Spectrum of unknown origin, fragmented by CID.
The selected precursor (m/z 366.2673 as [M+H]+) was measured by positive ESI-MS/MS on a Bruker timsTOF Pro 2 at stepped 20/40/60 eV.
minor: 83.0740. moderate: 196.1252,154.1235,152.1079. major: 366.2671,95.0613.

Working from [M+H]+: M = 366.2673 - 1.0073 = 365.2600 Da.
16 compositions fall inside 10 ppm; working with C19H32FN5O (+2.6 ppm; RDBE 6).
Peak-by-peak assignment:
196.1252 C10H15FN3+, loss of C9H18N2O
154.1235 C9H16NO+, loss of C10H17FN4
152.1079 C9H14NO+, loss of C10H19FN4
Proposed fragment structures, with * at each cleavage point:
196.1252 *CC1CC(F)CN1Cc1cnn(C)c1
154.1235 *C1CCN(C2CCOC2)CC1
152.1079 *C1CCN(C2CCOC2)CC1
Output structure Cn1cc(CN2CC(F)CC2CNC2CCN(C3CCOC3)CC2)cn1, formula C19H32FN5O.
WARNING: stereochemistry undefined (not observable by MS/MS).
